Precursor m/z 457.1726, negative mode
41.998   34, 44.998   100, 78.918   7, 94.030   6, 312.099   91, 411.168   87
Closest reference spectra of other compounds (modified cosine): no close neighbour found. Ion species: [M+HCOO]-. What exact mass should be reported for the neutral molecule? 412.1747. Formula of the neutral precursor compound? C21H24N4O5. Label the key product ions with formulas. 411.168 C21H23N4O5-; 312.099 C16H14N3O4-; 41.998 CNO-. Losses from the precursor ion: CH2O2 (formic acid from the adduct) to 411.168. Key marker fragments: 41.998 = cyanate. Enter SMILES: CCC(C)NC(=O)Cn1cccc(-c2nc(-c3ccc(OC)c(OC)c3)no2)c1=O. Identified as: N-(BUTAN-2-YL)-2-{3-[3-(3,4-DIMETHOXYPHENYL)-1,2,4-OXADIAZOL-5-YL]-2-OXO-1,2-DIHYDROPYRIDIN-1-YL}ACETAMIDE. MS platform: Orbitrap ID-X. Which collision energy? NCE 15/20/60 merged.
